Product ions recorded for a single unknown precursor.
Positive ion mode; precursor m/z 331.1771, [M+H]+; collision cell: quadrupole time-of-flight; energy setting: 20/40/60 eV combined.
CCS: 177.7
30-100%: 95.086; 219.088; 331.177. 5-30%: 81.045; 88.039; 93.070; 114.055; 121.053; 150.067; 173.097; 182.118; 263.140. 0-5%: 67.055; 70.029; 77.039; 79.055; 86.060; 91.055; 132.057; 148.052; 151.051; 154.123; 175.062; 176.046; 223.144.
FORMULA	C17H22N4O3
SMILES	O=C(c1cc(Cn2cccn2)on1)N1CCOCC1CC1CCC1
